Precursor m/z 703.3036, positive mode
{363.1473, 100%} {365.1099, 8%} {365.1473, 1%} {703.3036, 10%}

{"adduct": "[2M+Na]+", "formula": "C15H24N4O3S", "instrument": "Bruker timsTOF Pro 2", "collision_energy": "20 eV", "ccs": "263.3"}
